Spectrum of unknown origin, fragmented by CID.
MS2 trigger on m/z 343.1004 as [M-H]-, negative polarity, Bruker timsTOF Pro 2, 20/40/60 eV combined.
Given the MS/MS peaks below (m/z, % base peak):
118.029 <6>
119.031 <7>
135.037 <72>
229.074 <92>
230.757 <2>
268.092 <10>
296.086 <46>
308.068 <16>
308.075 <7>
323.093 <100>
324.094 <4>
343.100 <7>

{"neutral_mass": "344.1085", "precursor_ion": "C17H13F2N4O2-", "fragments": "323.093 C17H12FN4O2-, 296.086 C16H11FN3O2-, 229.074 C11H9N4O2-, 118.029 C7H4NO-", "neutral_losses": "FH (hydrogen fluoride) to 323.093", "formula": "C17H14F2N4O2", "rdbe": "12", "groups": "amide, methoxy, benzene ring, aryl fluoride", "smiles": "COc1ccc(-c2nc(CNC(=O)c3c(F)cccc3F)n[nH]2)cc1"}
